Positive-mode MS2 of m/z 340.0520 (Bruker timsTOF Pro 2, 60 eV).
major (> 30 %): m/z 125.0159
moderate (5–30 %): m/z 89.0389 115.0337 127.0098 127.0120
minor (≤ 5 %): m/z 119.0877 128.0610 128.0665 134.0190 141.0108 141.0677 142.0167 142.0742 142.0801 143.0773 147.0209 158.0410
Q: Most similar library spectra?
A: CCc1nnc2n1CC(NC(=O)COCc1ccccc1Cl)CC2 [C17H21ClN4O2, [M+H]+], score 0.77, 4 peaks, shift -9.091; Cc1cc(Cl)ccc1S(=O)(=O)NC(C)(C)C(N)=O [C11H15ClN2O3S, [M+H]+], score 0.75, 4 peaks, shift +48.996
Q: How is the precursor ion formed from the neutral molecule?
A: [M+H]+
Q: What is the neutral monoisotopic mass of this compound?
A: 339.0444
Q: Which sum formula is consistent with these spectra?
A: C14H14ClN3O3S
Q: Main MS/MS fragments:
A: 125.0159 C7H6Cl+, 115.0337 C4H7N2S+, 89.0389 C7H5+
Q: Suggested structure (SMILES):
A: s1nnc(CC)c1C(=O)N(CC(=O)O)Cc1ccc(Cl)cc1
